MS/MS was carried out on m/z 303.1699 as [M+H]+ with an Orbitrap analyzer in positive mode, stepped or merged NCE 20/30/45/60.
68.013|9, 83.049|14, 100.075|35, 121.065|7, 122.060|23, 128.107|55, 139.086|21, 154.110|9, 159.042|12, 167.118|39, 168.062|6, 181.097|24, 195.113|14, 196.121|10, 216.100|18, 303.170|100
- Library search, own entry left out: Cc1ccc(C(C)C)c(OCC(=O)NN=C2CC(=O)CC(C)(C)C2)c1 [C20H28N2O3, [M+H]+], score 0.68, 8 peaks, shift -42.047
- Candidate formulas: C15H24F2N2S (-0.7 ppm), C17H22N2O3 (-1.4 ppm), C8H24FN6O3P (-1.8 ppm), C12H22F4N2O2 (+2.9 ppm); 13 CHNOPSFCl formulas within 5 ppm
- Molecular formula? C17H22N2O3
- What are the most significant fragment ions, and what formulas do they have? 196.121 C10H16N2O2+; 195.113 C10H15N2O2+; 181.097 C9H13N2O2+; 167.118 C9H15N2O+; 154.110 C8H14N2O+; 139.086 C7H11N2O+; 122.060 C7H8NO+; 83.049 C5H7O+
- SMILES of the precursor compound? Cc1ccccc1OCC(=O)NN=C1CC(=O)CC(C)(C)C1
